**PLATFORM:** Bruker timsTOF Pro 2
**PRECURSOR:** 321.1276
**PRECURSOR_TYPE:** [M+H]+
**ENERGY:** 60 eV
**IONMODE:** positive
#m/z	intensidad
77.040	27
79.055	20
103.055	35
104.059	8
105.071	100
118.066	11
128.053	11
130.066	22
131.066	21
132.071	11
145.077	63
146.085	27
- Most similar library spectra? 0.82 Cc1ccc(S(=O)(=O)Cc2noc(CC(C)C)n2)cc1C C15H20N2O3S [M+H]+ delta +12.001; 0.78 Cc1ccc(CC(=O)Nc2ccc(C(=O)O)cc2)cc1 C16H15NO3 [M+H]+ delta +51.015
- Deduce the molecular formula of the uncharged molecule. C16H20N2O3S
- Which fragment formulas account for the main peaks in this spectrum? 146.085 C9H10N2+, 145.077 C9H9N2+, 105.071 C8H9+, 103.055 C8H7+, 77.040 C6H5+
- Unsaturation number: 8
- Predicted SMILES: c1(Cc2noc(C(C)(C)S(=O)(=O)C3CC3)n2)ccccc1C
